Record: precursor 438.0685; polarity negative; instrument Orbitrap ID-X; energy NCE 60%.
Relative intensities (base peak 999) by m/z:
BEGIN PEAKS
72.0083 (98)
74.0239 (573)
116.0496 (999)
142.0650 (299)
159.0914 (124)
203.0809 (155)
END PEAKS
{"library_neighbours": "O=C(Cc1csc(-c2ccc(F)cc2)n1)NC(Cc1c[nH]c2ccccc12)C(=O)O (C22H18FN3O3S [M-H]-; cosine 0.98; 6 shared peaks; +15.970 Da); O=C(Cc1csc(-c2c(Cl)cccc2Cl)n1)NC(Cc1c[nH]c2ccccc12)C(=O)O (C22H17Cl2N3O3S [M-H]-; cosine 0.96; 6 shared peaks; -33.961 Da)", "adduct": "[M-H]-", "formula": "C22H18ClN3O3S"}
